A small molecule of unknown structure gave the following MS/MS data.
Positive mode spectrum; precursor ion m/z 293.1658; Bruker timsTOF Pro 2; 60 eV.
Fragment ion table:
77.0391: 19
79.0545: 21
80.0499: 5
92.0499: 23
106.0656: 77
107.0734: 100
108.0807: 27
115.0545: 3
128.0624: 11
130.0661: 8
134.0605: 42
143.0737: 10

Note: [M+H]+ assumed; M = 293.1658 - 1.0073 = 292.1585 Da.
Neutral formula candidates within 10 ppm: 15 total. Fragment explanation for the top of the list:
C16H21FN2O2 -0.6 ppm, 100%
C19H20N2O +3.3 ppm, 100%
C16H24N2OS -8.3 ppm, 100%
C12H17FN8 +8.6 ppm, 88%
Result: C19H20N2O (+3.3 ppm, RDBE 11). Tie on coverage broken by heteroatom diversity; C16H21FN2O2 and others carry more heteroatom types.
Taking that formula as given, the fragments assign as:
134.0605 C8H8NO+, loss of C11H13N
108.0807 C7H10N+, loss of C12H11NO
107.0734 C7H9N+, loss of C12H12NO
106.0656 C7H8N+, loss of C12H13NO
92.0499 C6H6N+, loss of C13H15NO
79.0545 C6H7+, loss of C13H14N2O
77.0391 C6H5+, loss of C13H16N2O; phenyl
Portions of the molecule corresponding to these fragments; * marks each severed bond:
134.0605 *C(=O)Cc1ccc(C)nc1
108.0807 *Cc1ccc(C)nc1
107.0734 *Cc1ccc(C)nc1
106.0656 *Cc1ccc(C)nc1
Structure: c1cc(CC(=O)N2Cc3ccccc3C3(CC3)C2)cnc1C (C19H20N2O).
